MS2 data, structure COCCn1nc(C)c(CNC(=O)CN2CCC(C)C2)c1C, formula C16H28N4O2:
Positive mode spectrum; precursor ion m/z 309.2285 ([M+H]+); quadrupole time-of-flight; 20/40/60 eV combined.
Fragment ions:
98.097 [0.044]; 109.076 [0.262]; 123.092 [0.026]; 135.092 [0.069]; 155.118 [0.032]; 167.119 [1.000]
309.229 [0.069]
CCS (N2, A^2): 180.4
